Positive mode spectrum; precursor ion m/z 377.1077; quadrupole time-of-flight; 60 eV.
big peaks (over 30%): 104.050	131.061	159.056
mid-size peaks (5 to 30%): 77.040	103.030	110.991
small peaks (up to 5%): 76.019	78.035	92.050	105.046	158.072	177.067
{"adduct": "[M+H]+", "neutral_mass": "376.0994", "precursor_ion": "C20H17N4O2S+", "fragments": "159.056 C9H7N2O+; 131.061 C8H7N2+; 104.050 C7H6N+; 103.030 C6H3N2+; 77.040 C6H5+", "diagnostic_ions": "77.040 = phenyl", "formula": "C20H16N4O2S", "rdbe": "15", "groups": "amide; benzene ring; pyridine; thiophene; imidazole", "smiles": "Cc1cccc2nc(C(=O)Nc3cccc(NC(=O)c4cccs4)c3)cn12"}
